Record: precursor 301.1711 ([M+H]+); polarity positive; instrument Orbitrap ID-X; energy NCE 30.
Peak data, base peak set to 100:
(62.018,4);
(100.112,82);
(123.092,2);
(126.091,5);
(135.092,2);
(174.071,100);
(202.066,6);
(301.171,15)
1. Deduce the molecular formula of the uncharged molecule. C18H21FN2O
2. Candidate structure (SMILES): CC1CCCN(C(=O)Cc2cccn2-c2ccc(F)cc2)C1
3. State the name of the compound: 2-[1-(4-FLUOROPHENYL)-1H-PYRROL-2-YL]-1-(3-METHYLPIPERIDIN-1-YL)ETHAN-1-ONE
